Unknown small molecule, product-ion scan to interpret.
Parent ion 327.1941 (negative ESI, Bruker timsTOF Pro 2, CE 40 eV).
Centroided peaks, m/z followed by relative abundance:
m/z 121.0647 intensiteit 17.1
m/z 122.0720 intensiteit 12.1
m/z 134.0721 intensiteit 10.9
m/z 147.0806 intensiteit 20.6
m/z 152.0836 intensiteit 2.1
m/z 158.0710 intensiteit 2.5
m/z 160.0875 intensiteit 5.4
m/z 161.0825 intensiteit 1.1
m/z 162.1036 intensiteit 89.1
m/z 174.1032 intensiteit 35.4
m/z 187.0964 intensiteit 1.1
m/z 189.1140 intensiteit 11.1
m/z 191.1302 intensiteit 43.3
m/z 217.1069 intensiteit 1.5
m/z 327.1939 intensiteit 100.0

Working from [M-H]-: M = 327.1941 + 1.0073 = 328.2014 Da.
Elemental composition C17H24N6O (+0.7 ppm, RDBE 9), picked from 25 formulas within 10 ppm.
So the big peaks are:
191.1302 C10H15N4-, loss of C7H8N2O
189.1140 C10H13N4-, loss of C7H10N2O
174.1032 C10H12N3-, loss of C7H11N3O
162.1036 C9H12N3-, loss of C8H11N3O
122.0720 C6H8N3-, loss of C11H15N3O
These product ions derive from CCc1nn(C)cc1C(=O)N1CCCC(c2n[nH]c(C3CC3)n2)C1, molecular formula C17H24N6O.
